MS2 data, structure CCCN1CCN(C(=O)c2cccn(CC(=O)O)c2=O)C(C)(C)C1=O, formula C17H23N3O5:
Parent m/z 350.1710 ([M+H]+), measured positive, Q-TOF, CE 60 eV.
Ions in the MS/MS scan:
strong (>30%): 122.025 123.008 133.040 180.030
medium (5-30%): 94.030 95.014 103.030 105.046 112.077 136.040 154.124 161.036
weak (<5%): 78.035 80.050 86.097 107.014 108.045 135.056 179.046
CCS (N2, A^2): 183.1
